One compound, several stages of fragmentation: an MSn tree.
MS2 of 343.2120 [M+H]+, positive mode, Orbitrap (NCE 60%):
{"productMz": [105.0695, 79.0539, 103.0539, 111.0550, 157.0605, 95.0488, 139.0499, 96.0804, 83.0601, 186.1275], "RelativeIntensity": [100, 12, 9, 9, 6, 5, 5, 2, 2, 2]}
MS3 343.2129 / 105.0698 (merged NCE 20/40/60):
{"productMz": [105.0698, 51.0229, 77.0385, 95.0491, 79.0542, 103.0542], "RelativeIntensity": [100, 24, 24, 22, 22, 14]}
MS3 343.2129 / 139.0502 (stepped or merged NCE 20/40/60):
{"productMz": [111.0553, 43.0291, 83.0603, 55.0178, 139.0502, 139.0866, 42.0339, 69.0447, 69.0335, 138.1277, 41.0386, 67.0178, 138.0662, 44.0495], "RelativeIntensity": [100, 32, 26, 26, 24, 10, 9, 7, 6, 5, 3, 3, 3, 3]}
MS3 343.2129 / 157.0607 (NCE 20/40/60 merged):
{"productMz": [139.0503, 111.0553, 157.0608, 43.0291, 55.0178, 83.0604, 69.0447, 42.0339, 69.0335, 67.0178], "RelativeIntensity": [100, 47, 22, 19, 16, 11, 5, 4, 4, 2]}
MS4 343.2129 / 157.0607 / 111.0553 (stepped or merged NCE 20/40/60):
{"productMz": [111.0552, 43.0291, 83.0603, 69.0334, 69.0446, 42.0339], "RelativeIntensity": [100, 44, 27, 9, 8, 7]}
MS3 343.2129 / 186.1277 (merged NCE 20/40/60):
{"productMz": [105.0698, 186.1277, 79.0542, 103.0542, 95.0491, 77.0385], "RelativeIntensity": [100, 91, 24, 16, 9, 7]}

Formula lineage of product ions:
C19H27N4O2+, minus C11H18N4O2 gives C8H9+
C19H27N4O2+, minus C13H20N2 gives C6H7N2O2+
C19H27N4O2+, minus C6H11N3O2 gives C13H16N+
1. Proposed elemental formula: C19H26N4O2
2. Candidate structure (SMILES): N(CC1CCN(CCc2ccccc2)C1)C(=O)C1=NN(C)C(=O)CC1
